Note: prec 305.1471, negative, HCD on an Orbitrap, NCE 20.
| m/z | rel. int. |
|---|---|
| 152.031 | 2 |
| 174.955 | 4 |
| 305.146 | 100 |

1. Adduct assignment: [M-H]-
2. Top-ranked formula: C17H20F2N2O
3. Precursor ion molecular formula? C17H19F2N2O-
4. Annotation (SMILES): CC1(C)CCC(NC(=O)c2cc3c(F)cc(F)cc3[nH]2)CC1
